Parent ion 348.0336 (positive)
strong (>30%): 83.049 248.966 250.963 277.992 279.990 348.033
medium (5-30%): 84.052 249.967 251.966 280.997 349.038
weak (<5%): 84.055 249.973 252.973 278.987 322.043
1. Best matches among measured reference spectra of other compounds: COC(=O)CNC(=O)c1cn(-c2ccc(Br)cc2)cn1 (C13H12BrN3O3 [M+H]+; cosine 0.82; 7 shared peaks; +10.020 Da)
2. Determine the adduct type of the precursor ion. [M+H-CH3OH]+
3. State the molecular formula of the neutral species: C16H18BrN3O3
4. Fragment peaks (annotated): 277.992 C11H9BrN3O+, 248.966 C10H6BrN2O+, 83.049 C5H7O+
5. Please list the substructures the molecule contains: ester; amide; methoxy; benzene ring; pyrazole; aryl bromide
6. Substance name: methyl 2-({[1-(4-bromophenyl)-1H-pyrazol-3-yl]formamido}methyl)butanoate
7. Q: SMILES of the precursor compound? c1(C(=O)NCC(CC)C(=O)OC)ccn(-c2ccc(Br)cc2)n1
8. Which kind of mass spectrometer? Bruker timsTOF Pro 2
9. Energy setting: 20 eV
10. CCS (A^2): 175.9
